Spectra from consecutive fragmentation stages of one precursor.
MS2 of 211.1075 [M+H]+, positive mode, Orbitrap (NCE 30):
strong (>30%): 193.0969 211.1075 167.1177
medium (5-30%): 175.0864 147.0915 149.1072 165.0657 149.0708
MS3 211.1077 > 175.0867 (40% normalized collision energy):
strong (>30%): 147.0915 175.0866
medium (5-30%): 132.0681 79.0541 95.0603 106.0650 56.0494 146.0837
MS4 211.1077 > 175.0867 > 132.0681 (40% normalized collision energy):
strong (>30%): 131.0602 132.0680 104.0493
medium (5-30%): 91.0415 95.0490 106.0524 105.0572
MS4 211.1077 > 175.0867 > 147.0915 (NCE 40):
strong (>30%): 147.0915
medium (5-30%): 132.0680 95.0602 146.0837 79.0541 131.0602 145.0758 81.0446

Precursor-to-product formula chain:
C10H15N2O3+ -(H4O2)-> C10H11N2O+ -(C2H3O)-> C8H8N2+
C10H15N2O3+ -(H4O2)-> C10H11N2O+ -(CO)-> C9H11N2+
Q: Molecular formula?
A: C10H14N2O3
Q: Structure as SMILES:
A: Cn1ccnc1C1OCCCC1C(=O)O
